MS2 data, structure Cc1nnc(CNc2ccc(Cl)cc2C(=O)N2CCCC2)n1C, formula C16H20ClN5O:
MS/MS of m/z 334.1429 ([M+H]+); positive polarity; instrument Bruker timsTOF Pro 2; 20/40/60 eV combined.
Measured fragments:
Dominant [over 30%] at m/z 166.006 [C8H5ClNO+]	168.022 [C8H7ClNO+]	263.070 [C12H12ClN4O+]	334.144 [C16H21ClN5O+].
Intermediate [5 to 30%] at m/z 84.081	98.071 [C4H8N3+]	110.071 [C5H8N3+]	111.000 [C6H4Cl+]	237.079 [C12H14ClN2O+].
Minor [up to 5%] at m/z 102.034 [C7H4N+]	138.011 [C7H5ClN+]	140.026 [C7H7ClN+]	150.011 [C8H5ClN+]	219.069 [C12H12ClN2+]	316.133 [C16H19ClN5+].
